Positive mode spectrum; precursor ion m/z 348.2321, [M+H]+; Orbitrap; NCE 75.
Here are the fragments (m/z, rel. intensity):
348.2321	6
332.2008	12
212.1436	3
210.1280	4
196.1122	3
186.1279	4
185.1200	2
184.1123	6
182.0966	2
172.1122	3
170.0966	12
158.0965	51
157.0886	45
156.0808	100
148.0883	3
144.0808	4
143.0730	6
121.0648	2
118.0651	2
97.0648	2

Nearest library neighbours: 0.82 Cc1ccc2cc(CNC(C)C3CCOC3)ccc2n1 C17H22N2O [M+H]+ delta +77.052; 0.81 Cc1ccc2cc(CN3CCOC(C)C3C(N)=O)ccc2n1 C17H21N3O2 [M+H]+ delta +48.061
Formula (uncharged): C24H29NO
Which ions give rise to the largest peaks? 332.2008 C23H26NO+, 170.0966 C12H12N+, 158.0965 C11H12N+, 157.0886 C11H11N+, 156.0808 C11H10N+
To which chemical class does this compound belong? Lipids and lipid-like molecules > Steroids and steroid derivatives > Androstane steroids
Structure, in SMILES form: CC12CCC(=O)C=C1CCC1C2CCC2(C)C(c3cccnc3)=CCC12
